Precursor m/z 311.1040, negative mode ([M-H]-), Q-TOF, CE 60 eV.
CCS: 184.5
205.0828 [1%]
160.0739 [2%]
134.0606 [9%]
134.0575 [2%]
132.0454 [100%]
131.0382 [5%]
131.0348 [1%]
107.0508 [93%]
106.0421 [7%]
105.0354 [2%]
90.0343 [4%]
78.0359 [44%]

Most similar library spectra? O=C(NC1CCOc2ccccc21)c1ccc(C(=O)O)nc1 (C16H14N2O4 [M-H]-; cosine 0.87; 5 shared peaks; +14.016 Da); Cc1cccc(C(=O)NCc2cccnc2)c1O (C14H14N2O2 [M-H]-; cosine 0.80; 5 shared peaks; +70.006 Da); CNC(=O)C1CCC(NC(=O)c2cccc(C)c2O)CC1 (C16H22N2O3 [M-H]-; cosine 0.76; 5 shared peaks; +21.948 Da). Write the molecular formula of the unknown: C17H16N2O4. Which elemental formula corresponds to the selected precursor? C17H15N2O4-. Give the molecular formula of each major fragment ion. 134.0606 C8H8NO-; 132.0454 C8H6NO-; 107.0508 C7H7O-; 106.0421 C7H6O-; 78.0359 C5H4N-. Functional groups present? carboxylic acid; amide; benzene ring; pyridine. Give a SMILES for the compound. OC(=O)c1cccc(C(=O)NC2CCOc3c(C)cccc32)n1.
